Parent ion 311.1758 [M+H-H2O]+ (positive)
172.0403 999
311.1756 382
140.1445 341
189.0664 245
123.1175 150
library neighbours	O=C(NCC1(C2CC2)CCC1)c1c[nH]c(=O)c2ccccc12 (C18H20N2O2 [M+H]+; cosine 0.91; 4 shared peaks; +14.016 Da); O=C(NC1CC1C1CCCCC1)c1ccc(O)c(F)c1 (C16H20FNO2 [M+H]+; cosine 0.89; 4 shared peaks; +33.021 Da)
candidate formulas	C19H24N2O3 (+1.2 ppm), C16H25FN2O4 (-2.3 ppm), C17H29O4P (-3.8 ppm), C14H30FO5P (-7.3 ppm), C12H29N2O6P (+8.4 ppm); 38 CHNOPSFCl formulas within 10 ppm
formula	C19H24N2O3
smiles	CC1(C)CCCC(O)(CNC(=O)c2c[nH]c(=O)c3ccccc23)C1
instrument	Bruker timsTOF Pro 2
collision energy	20 eV
ccs	183.1
